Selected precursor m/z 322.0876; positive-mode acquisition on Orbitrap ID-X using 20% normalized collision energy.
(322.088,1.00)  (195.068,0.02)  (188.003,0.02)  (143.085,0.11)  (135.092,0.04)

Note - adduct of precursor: [M+H]+. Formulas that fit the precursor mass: C13H20ClNO4S (+0.5 ppm), C16H17Cl2N3 (+1.2 ppm), C9H10F3N7O3 (+1.9 ppm), C14H15F4NOS (-2.3 ppm); 38 CHNOPSFCl formulas within 5 ppm. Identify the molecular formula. C16H17Cl2N3. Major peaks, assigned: 135.092 C8H11N2+. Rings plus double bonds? 9. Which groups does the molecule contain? tertiary amine, aniline nitrogen, benzene ring, pyridine, piperazine, aryl chloride. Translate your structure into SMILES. N1(Cc2ccncc2)CCN(c2cccc(Cl)c2Cl)CC1.
